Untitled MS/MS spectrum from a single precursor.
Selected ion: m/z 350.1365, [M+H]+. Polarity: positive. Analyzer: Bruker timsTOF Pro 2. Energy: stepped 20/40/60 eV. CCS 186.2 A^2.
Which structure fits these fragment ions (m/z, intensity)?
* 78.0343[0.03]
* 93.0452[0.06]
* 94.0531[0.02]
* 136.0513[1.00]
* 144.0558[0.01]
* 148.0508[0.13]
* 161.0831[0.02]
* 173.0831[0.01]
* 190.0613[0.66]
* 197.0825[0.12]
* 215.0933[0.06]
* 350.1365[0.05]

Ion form [M+H]+; neutral M computed as 350.1365 - 1.0073 = 349.1292.
For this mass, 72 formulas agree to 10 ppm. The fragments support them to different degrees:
C17H15N7O2 +1.4 ppm, 100%
C14H16FN7O3 -1.8 ppm, 100%
C17H23N3OS2 +2.8 ppm, 100%
C15H20N5O3P -3.3 ppm, 100%
Tie-break: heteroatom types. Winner C17H15N7O2 (+1.4 ppm, RDBE 14); runner-up C14H16FN7O3 needs more element kinds.
Sub-formulas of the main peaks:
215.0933 C11H11N4O+, loss of C6H5N3O
197.0825 C11H9N4+, loss of C6H7N3O2
190.0613 C9H8N3O2+, loss of C8H8N4
148.0508 C7H6N3O+, loss of C10H10N4O
136.0513 C6H6N3O+, loss of C11H10N4O
Solution: 3-{3-oxo-2H,3H-[1,2,4]triazolo[4,3-a]pyridin-2-yl}-N-[4-(2H-1,2,3-triazol-2-yl)phenyl]propanamide (C17H15N7O2), SMILES O=C(CCn1nc2ccccn2c1=O)Nc1ccc(-n2nccn2)cc1.
